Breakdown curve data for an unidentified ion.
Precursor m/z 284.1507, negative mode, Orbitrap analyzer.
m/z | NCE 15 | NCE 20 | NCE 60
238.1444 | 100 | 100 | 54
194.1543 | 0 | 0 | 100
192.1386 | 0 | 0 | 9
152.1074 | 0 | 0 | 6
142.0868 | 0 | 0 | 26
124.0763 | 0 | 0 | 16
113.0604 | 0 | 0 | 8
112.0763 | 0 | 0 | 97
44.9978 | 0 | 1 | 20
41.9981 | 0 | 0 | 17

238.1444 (C13H20NO3-) dominates at low energy and 194.1543 (C12H20NO-) at high energy.
1. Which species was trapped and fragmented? [M+HCOO]-
2. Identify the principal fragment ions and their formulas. 238.1444 C13H20NO3-; 194.1543 C12H20NO-; 142.0868 C7H12NO2-; 124.0763 C7H10NO-; 112.0763 C6H10NO-; 44.9978 CHO2-; 41.9981 CNO-
3. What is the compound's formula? C13H21NO3
4. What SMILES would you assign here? C1CCCC1C(=O)NC1CCC(C(=O)O)CC1
